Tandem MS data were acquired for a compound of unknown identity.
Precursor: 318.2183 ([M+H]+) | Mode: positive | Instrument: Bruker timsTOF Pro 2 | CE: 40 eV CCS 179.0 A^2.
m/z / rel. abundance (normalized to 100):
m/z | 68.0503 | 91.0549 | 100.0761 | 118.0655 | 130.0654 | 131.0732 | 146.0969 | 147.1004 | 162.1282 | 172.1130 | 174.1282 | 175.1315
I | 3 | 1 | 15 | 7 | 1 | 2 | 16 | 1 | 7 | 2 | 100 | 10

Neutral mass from [M+H]+: 318.2183 - 1.0073 = 317.2110 Da.
Candidate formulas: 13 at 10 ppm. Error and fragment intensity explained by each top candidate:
C15H28FN3O3 -1.4 ppm, 10%
C18H27N3O2 +2.2 ppm, 92%
C11H24FN9O +7.1 ppm, 76%
Assigned: C18H27N3O2; ppm error +2.2; rings + double bonds 7.
Working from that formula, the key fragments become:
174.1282 C12H16N+, loss of C6H12N2O2
162.1282 C11H16N+, loss of C7H12N2O2
146.0969 C10H12N+, loss of C8H16N2O2
118.0655 C8H8N+, loss of C10H20N2O2
100.0761 C5H10NO+, loss of C13H18N2O
Our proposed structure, COC1CNC(C(=O)NCc2ccccc2N2CCCCC2)C1, matches the formula C18H27N3O2.
Stereoisomers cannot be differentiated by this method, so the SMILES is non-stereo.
